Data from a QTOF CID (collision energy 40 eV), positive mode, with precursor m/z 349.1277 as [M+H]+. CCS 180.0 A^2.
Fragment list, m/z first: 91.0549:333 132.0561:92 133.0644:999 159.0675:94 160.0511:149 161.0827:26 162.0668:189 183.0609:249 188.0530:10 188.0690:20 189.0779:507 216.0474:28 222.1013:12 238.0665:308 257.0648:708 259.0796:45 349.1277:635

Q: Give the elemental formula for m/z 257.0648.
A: C10H8F3N4O+
Q: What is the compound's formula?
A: C17H15F3N4O
Q: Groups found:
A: amide; benzene ring; pyridine; imidazole; trifluoromethyl
Q: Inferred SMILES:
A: Cn1cnc2cc(C(=O)N(Cc3ccccc3)CC(F)(F)F)cnc21
